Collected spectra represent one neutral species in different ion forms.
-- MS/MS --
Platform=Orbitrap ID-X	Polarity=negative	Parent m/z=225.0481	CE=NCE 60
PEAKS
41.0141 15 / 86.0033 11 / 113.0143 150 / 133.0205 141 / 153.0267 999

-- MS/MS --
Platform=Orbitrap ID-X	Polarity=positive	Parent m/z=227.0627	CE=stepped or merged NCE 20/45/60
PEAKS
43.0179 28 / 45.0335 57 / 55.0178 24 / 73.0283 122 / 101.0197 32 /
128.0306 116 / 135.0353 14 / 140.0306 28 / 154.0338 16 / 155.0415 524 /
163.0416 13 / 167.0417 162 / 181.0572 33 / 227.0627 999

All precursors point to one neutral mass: 226.0554 from 225.0481 as [M-H]-; 226.0554 from 227.0627 as [M+H]+.
Best-fit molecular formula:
C10H8F2N2O2
Exercise: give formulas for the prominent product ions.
from the [M-H]- precursor, 153.0267 C7H3F2N2-; 133.0205 C7H2FN2-; 113.0143 C7HN2-
Putative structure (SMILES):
O=C(O)CCn1cnc2cc(F)c(F)cc21
Which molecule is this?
3-(5,6-difluoro-1H-1,3-benzodiazol-1-yl)propanoic acid
